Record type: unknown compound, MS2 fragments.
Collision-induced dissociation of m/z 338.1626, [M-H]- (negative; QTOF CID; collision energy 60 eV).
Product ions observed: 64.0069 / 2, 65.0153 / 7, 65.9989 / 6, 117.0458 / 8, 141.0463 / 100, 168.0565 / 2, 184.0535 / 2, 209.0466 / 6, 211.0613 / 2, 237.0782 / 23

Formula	C18H21N5O2
Groups	amide, benzene ring, pyrazole, pyrimidine
Smiles	CC(C)CNC(=O)CCc1nc2c(cnn2-c2ccccc2)c(=O)[nH]1
Name	N-(2-methylpropyl)-3-{4-oxo-1-phenyl-1H,4H,5H-pyrazolo[3,4-d]pyrimidin-6-yl}propanamide
